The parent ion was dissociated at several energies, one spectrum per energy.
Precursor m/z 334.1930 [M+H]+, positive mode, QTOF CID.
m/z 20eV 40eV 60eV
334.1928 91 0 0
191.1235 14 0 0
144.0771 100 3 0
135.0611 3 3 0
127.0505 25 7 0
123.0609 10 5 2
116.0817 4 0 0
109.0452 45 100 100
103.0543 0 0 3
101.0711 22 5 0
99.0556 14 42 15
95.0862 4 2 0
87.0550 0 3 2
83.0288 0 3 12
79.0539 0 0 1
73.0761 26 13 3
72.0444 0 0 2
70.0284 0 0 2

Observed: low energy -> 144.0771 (C5H10N3O2+) base peak; high energy -> 109.0452 (C7H6F+) base peak.
Interpreted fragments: 191.1235 C13H16F+; 144.0771 C5H10N3O2+; 127.0505 C5H7N2O2+; 109.0452 C7H6F+; 101.0711 C4H9N2O+; 99.0556 C4H7N2O+; 73.0761 C3H9N2+
Q: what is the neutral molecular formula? C18H24FN3O2
Which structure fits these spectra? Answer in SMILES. O=C1CN(C(=O)NCC2(c3ccc(F)cc3)CCCCC2)CCN1
